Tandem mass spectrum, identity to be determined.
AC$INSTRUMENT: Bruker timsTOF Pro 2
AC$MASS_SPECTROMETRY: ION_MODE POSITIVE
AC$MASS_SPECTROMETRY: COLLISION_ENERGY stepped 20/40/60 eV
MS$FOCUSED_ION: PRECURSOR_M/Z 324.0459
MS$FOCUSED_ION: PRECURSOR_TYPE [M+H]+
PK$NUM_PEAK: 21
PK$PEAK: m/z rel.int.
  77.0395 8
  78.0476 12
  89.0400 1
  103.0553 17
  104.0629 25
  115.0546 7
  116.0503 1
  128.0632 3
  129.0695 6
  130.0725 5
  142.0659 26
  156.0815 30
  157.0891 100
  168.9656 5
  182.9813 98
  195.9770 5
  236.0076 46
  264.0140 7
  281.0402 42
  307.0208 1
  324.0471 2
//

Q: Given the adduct [M+H]+, what is the neutral mass? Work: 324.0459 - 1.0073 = 323.0386 Da.
Allowing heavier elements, C12H14BrN5O fits at +1.4 ppm (RDBE 8).
Consistent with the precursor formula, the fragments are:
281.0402 C11H14BrN4+, loss of isocyanic acid (CHNO)
182.9813 C8H8Br+, loss of C4H7N5O
104.0629 C8H8+, loss of C4H7BrN5O
103.0553 C8H7+, loss of C4H8BrN5O
77.0395 C6H5+, loss of C6H10BrN5O; phenyl
Product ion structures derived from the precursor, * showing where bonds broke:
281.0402 *NCc1cn(Cc2cccc(C)c2Br)nn1
182.9813 *Cc1cccc(C)c1Br
104.0629 *Cc1cccc(C)c1*
103.0553 *Cc1cccc(C)c1*
Compound: N(Cc1cn(Cc2cccc(C)c2Br)nn1)C(N)=O; Formula: C12H14BrN5O
